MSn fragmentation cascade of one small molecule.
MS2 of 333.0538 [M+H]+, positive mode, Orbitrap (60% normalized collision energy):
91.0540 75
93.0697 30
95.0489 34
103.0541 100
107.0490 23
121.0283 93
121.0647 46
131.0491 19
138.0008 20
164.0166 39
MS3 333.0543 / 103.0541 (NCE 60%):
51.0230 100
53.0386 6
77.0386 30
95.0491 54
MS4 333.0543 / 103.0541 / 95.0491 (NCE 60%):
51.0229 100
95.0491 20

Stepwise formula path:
C15H13N2O5S+, minus C7H6N2O5S gives C8H7+
1. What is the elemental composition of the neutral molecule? C15H12N2O5S
2. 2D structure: O=c1c2sccc2n(CC2COc3ccccc3O2)c(=O)n1O
